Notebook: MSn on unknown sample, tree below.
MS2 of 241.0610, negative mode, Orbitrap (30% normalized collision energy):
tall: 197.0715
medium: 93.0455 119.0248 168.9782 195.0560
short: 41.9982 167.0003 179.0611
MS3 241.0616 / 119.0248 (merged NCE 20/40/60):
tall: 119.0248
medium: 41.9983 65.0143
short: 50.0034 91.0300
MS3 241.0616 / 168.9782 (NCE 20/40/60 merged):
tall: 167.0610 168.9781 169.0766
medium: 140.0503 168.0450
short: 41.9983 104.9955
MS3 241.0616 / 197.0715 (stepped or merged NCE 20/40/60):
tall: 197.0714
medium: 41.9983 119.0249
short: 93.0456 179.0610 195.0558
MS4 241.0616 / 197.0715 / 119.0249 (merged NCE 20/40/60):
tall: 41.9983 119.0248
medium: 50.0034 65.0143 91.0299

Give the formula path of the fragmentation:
C13H9N2O3-, minus C7H6O2 gives C6H3N2O-
C13H9N2O3-, minus CO2 gives C12H9N2O-, minus C6H6 gives C6H3N2O-
Adduct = [M-H]-
Formula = C13H10N2O3
Smiles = O=C(Nc1cnccc1C(=O)O)c1ccccc1
